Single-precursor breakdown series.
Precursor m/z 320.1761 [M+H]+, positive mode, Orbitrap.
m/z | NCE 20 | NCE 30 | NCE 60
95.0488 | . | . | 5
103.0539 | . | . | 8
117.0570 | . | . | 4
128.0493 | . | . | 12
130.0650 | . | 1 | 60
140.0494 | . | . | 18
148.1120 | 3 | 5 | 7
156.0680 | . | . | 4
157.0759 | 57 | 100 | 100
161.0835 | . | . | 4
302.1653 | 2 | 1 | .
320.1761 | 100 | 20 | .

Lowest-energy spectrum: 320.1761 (C20H22N3O+) on top. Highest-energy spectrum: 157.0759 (C10H9N2+) on top.
fragments	157.0759 C10H9N2+, 140.0494 C10H6N+, 130.0650 C9H8N+, 128.0493 C9H6N+
formula	C20H21N3O
smiles	Cc1cc(C)c(NC(=O)Cn2ccc(-c3ccccc3)n2)c(C)c1
name	N-mesityl-2-(3-phenyl-1H-pyrazol-1-yl)acetamide
